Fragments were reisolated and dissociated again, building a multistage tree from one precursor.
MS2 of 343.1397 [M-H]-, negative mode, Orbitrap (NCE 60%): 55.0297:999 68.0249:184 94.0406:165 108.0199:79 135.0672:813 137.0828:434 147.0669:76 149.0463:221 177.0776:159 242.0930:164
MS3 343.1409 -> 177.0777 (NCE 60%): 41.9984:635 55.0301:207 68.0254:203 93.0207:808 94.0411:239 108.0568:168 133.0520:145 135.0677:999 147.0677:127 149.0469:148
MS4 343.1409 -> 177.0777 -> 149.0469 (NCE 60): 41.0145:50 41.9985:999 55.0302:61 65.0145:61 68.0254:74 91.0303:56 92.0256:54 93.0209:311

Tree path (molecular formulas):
C17H19N4O4- -(C9H10O3)-> C8H9N4O- -(C2H4)-> C6H5N4O-
{"formula": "C17H20N4O4", "smiles": "COc1cc(C)c(C(=O)N2CCCC2c2nncn2C)cc1C(=O)O"}
